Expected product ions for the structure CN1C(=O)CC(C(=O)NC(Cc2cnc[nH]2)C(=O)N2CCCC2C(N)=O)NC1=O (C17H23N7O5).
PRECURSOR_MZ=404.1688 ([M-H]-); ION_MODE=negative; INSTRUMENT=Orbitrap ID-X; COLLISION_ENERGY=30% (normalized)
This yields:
{41.9980, 7}[CNO-] {67.0296, 3}[C3H3N2-] {108.0561, 31}[C5H6N3-] {113.0714, 32}[C5H9N2O-] {134.0352, 4} {134.0717, 3}[C7H8N3-] {135.0669, 85} {136.0509, 59} {151.0379, 3} {152.0822, 3} {167.0452, 7} {178.0613, 5}[C8H8N3O2-] {179.0566, 79}[C7H7N4O2-] {203.0928, 12} {205.1087, 3} {232.1193, 20} {233.1034, 16}[C11H13N4O2-] {246.0984, 6} {247.0824, 12} {250.1298, 100}[C11H16N5O2-]
